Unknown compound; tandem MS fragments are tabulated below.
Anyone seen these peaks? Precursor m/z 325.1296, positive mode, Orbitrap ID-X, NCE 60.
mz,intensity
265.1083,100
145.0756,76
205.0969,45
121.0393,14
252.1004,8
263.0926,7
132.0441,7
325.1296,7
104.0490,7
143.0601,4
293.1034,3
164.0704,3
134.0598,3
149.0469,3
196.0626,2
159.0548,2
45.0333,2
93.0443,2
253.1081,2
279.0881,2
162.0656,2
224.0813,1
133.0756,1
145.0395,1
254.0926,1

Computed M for [M+H]+: 325.1296 - 1.0073 = 324.1223
5 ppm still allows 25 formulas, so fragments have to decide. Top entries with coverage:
C17H16N4O3 +0.3 ppm, 99%
C12H17ClN8O +2.9 ppm, 98%
C14H17FN4O4 -3.3 ppm, 96%
C11H17N8O2P +3.4 ppm, 98%
Scoring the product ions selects C17H16N4O3 (mass error +0.3 ppm, RDBE 12).
Main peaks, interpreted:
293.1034 C16H13N4O2+, loss of methanol (CH4O)
265.1083 C15H13N4O+, loss of C2H4O2
263.0926 C15H11N4O+, loss of C2H6O2
132.0441 C8H6NO+, loss of C9H11N3O2
104.0490 C7H6N+, loss of C10H11N3O3
Substructures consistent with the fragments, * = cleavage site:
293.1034 *CC(=O)Nc1ccc(-n2c(C)nc3ncccc3c2=O)cc1
132.0441 *CC(=O)Nc1ccc(*)cc1
Answer: C17H16N4O3, COCC(=O)Nc1ccc(-n2c(C)nc3ncccc3c2=O)cc1
